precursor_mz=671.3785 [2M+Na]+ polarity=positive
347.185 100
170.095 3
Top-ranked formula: C19H24N4O
Note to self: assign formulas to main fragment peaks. 347.185 C19H24N4NaO+
Compute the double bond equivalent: 10
Connectivity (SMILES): CC(C1CC1)n1cc(NC(=O)N(C)C2Cc3ccccc3C2)cn1
Which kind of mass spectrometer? Bruker timsTOF Pro 2
Collision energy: 40 eV
CCS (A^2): 253.0
